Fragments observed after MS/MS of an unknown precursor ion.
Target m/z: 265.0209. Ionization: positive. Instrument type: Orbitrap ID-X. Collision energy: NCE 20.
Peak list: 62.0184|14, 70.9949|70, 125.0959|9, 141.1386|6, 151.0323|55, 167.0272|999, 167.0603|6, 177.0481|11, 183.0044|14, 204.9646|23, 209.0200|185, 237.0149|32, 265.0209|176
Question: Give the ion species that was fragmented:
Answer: [M+H]+
Question: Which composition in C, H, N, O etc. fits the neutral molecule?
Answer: C10H8N4OS2
Question: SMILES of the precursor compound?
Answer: Cc1csc2c(=O)n(Cc3csnn3)cnc12
